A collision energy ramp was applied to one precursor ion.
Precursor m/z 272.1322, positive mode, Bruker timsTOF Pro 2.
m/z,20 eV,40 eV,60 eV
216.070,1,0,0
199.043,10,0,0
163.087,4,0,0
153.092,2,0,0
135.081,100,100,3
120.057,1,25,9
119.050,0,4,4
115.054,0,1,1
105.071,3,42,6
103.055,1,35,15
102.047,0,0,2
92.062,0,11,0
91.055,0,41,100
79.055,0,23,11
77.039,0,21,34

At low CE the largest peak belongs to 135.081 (C9H11O+); by high CE, 91.055 (C7H7+) is largest.
Q: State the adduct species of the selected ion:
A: [M+H]+
Q: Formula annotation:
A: C13H21NO3S
Q: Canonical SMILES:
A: Cc1cc(C)c(OC)cc1S(=O)(=O)NCC(C)C
